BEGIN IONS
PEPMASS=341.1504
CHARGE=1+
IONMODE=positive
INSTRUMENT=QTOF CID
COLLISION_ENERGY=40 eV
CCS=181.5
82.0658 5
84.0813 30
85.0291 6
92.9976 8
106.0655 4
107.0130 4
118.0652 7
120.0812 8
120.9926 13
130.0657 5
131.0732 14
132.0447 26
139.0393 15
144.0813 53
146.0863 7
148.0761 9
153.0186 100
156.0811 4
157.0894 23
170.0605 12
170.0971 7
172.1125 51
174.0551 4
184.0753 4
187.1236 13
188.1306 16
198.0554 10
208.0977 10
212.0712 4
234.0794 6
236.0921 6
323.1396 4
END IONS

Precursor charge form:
[M+H]+
Formula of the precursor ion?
C19H21N2O4+
Annotation, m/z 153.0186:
C7H5O4+
Which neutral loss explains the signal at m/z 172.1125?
C7H7NO4
Best-fit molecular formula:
C19H20N2O4
Structure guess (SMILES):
COC(=O)c1coc(C(=O)N2CC3CCCN3Cc3ccccc32)c1
